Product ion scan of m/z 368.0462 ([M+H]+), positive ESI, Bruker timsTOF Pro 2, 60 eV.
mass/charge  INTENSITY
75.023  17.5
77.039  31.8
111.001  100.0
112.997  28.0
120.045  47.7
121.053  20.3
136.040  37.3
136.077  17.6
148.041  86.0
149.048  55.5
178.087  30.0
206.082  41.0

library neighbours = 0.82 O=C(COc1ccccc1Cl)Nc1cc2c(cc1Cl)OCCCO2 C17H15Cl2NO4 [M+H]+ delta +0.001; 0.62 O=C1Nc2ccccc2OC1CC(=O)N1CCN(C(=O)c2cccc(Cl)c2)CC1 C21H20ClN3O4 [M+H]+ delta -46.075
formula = C17H15Cl2NO4
fragments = 206.082 C11H12NO3+, 149.048 C8H7NO2+, 148.041 C8H6NO2+, 120.045 C7H6NO+, 111.001 C6H4Cl+
smiles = O=C(COc1ccc(Cl)cc1)Nc1cc2c(cc1Cl)OCCCO2
